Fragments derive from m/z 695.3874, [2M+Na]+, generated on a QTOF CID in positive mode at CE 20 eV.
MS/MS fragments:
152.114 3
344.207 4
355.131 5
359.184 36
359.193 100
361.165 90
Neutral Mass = 336.1984
Formula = C17H28N4OS
